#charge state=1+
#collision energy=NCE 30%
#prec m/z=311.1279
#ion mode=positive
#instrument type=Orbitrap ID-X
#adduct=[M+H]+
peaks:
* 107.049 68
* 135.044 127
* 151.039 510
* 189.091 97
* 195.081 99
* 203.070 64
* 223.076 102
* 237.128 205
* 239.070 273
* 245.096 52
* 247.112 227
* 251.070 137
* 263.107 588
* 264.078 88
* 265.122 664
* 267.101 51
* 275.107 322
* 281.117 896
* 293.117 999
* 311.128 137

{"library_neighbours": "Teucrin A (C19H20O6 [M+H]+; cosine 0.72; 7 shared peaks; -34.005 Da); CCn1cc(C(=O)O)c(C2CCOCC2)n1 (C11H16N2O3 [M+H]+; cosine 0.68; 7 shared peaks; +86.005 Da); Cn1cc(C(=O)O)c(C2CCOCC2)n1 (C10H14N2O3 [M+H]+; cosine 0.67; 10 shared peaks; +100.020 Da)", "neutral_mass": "310.1205", "candidate_formulas": "C19H18O4 (+0.4 ppm), C9H16F2N6O4 (+1.7 ppm), C20H19FS (+4.8 ppm); 21 CHNOPSFCl formulas within 5 ppm", "formula": "C19H18O4", "fragments": "293.117 C19H17O3+; 281.117 C18H17O3+; 265.122 C18H17O2+; 263.107 C18H15O2+; 151.039 C8H7O3+", "class": "Phenanthrols", "groups": "ketone, phenol, alcohol, benzene ring", "smiles": "CC1Cc2ccc3c(c2C(O)C1)C(=O)c1cccc(O)c1C3O"}
